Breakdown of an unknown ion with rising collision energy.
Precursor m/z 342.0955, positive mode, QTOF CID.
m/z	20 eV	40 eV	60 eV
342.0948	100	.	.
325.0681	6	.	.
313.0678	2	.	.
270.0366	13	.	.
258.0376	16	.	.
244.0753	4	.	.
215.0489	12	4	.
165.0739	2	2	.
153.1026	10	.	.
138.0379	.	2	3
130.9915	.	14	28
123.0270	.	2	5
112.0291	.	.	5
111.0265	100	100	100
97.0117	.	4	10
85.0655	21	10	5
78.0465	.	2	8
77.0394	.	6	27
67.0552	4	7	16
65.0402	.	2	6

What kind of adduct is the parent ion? [M+H]+. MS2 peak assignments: 270.0366 C10H12N3O2S2+; 258.0376 C9H12N3O2S2+; 215.0489 C8H11N2O3S+; 153.1026 C8H13N2O+; 130.9915 C3H3N2O2S+; 111.0265 C6H7S+; 97.0117 C5H5S+; 85.0655 C5H9O+. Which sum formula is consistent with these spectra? C14H19N3O3S2. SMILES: O=S(=O)(NCCc1ccsc1)c1cnn(C2CCOCC2)c1.
